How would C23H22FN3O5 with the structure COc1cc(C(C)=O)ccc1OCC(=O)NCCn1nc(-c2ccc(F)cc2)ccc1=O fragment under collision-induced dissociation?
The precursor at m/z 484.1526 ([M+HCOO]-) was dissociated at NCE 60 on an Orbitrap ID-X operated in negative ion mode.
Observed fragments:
# MZ|rel_int
44.998|1.00
149.048|0.10
150.032|0.37
164.072|0.09
165.056|0.26
175.044|0.20
189.047|0.45
